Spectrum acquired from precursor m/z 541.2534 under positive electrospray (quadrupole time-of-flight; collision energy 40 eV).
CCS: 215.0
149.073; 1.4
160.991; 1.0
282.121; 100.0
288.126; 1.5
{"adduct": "[2M+Na]+", "formula": "C14H17N3O2", "smiles": "N#Cc1ccc(NCC(=O)N2CCCC2CO)cc1"}
